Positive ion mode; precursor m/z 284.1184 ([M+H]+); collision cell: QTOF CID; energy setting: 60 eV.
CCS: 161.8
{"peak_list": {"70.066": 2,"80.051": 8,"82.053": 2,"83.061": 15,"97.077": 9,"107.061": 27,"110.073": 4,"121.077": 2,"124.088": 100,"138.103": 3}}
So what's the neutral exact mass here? 283.1103
Formula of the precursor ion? C11H18N5O2S+
Base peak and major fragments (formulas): 124.088 C6H10N3+; 107.061 C6H7N2+; 97.077 C5H9N2+; 83.061 C4H7N2+; 80.051 C5H6N+
What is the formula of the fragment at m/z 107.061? C6H7N2+
Precursor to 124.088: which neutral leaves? C5H8N2O2S
Formula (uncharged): C11H17N5O2S
Index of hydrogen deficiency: 6
What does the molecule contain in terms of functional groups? aniline nitrogen, sulfonamide, pyrazole
Library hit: N-(1-ethyl-3,5-dimethyl-1H-pyrazol-4-yl)-1-methyl-1H-pyrazole-5-sulfonamide
Best-matching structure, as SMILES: CCn1nc(C)c(NS(=O)(=O)c2ccnn2C)c1C
